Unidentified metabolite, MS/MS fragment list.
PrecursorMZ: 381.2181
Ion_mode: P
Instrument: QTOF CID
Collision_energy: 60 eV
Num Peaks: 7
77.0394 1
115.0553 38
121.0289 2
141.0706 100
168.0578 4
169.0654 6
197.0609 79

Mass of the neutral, [M+H]+ basis: 381.2181 - 1.0073 = 380.2108 Da
We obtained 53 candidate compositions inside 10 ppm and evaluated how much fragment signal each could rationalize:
C16H28N8OS +0.4 ppm, 99%
C23H28N2O3 +2.2 ppm, 100%
C18H29ClN6O +4.4 ppm, 97%
C17H29N6O2P +4.9 ppm, 66%
Parsimony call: C23H28N2O3 (+2.2 ppm, RDBE 11) beats C16H28N8OS, which covers the fragments equally but needs more heteroatom kinds.
Breaking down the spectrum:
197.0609 C13H9O2+, loss of C10H20N2O
169.0654 C12H9O+, loss of C11H20N2O2
168.0578 C12H8O+, loss of C11H21N2O2
141.0706 C11H9+, loss of C12H20N2O3
Parts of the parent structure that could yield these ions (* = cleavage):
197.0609 *C(=O)c1ccc(Oc2ccccc2)cc1
169.0654 *c1ccc(Oc2ccccc2)cc1
168.0578 *c1ccc(Oc2ccccc2)cc1
Note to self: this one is O=C(c1ccc(Oc2ccccc2)cc1)N1CCN(CC2CCOCC2)CC1, C23H28N2O3.
